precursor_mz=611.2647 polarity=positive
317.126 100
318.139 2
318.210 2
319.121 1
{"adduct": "[2M+Na]+", "formula": "C15H19FN2O3", "precursor_ion": "C30H38F2N4NaO6+", "rdbe": "7", "instrument": "Bruker timsTOF Pro 2", "collision_energy": "20 eV", "ccs": "238.8"}
